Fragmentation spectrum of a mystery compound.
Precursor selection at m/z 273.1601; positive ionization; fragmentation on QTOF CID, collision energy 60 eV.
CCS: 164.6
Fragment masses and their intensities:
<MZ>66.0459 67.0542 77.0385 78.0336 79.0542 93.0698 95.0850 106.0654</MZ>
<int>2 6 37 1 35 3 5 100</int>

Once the [M+H-H2O]+ adduct is accounted for, M = 273.1601 + 17.0033 = 290.1634 Da.
The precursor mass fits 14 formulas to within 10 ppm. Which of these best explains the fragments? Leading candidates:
C9H22N8OS -1.2 ppm, 100%
C16H22N2O3 +1.2 ppm, 100%
C13H23FN2O4 -2.7 ppm, 100%
C11H23ClN6O +4.1 ppm, 100%
Parsimony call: C16H22N2O3 (+1.2 ppm, RDBE 7) beats C9H22N8OS, which covers the fragments equally but needs more heteroatom kinds.
Fragment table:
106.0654 C7H8N+, loss of C9H13NO2
95.0850 C7H11+, loss of C9H10N2O2
93.0698 C7H9+, loss of C9H12N2O2
79.0542 C6H7+, loss of C10H14N2O2
77.0385 C6H5+, loss of C10H16N2O2
67.0542 C5H7+, loss of C11H14N2O2
Explained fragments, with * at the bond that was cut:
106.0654 *c1cc(CC)ccn1
95.0850 *CC1(*)CCCCC1
93.0698 *CC1(*)CCCCC1
79.0542 *C1(*)CCCCC1
Everything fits CCc1ccnc(C(=O)NCC2(C(=O)O)CCCCC2)c1, a C16H22N2O3 molecule.
